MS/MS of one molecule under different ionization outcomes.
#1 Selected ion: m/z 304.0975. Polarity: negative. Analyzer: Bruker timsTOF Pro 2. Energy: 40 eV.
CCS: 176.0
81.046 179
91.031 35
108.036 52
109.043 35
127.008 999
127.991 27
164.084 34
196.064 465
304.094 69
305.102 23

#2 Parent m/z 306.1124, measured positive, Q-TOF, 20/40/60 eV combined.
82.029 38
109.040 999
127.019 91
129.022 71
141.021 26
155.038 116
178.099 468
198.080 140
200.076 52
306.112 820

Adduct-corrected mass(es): 305.1048 from 304.0975 as [M-H]-, 305.1051 from 306.1124 as [M+H]+.
Question: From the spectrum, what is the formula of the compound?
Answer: C14H16ClN5O
Question: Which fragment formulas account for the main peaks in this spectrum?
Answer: from the [M+H]+ precursor, 198.080 C9H13ClN3+; 155.038 C7H8ClN2+; 129.022 C5H6ClN2+; 109.040 C5H5N2O+; 82.029 C4H4NO+
Question: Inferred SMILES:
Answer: Cc1[nH]ncc1C(=O)N1CCN(c2ccncc2Cl)CC1
